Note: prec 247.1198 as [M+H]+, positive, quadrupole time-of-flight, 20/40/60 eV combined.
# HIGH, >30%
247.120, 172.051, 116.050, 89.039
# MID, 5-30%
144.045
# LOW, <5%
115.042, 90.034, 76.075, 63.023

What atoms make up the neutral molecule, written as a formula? C12H14N4O2
Q: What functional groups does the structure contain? amide, alcohol, pyridine, pyrazole
Translate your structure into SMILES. C(=O)(NCCCO)c1cc(-c2ccncc2)[nH]n1
